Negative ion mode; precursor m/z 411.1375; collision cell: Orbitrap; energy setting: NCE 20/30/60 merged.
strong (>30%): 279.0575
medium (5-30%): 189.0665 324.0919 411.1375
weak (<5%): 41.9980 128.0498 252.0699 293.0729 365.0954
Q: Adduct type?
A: [M-H]-
Q: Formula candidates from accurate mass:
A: C17H31Cl2N2O3P (-0.4 ppm), C14H26ClFN6O3S (-2.9 ppm), C22H21FN2O5 (+3.2 ppm), C22H22ClFN4O (-4.5 ppm); 89 CHNOPSFCl formulas within 5 ppm
Q: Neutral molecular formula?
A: C22H21FN2O5
Q: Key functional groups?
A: ester, amide, methoxy, benzene ring, pyridine, aryl fluoride
Q: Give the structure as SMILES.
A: O(CC(=O)OCC)c1cc(-c2ccc(F)cc2)nc2ccc(NC(=O)COC)cc12
Q: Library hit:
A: ETHYL 2-{[2-(4-FLUOROPHENYL)-6-(2-METHOXYACETAMIDO)QUINOLIN-4-YL]OXY}ACETATE
